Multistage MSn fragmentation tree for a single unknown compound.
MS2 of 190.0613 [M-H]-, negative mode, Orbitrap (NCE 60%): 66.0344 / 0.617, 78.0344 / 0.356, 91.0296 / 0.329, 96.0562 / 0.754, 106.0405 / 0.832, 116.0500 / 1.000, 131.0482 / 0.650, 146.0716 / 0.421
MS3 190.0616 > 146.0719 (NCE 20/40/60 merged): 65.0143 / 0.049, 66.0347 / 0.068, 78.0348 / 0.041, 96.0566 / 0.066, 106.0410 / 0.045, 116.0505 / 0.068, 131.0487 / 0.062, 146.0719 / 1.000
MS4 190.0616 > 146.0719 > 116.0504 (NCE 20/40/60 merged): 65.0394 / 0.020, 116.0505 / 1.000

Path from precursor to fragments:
C9H8N3O2- -(CO2)-> C8H8N3- -(H2N2)-> C8H6N-
Elemental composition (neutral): C9H9N3O2
Elucidated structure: Cc1cc2ncc(C(=O)O)c(C)n2n1
Compound: 2,7-dimethylpyrazolo[1,5-a]pyrimidine-6-carboxylic acid
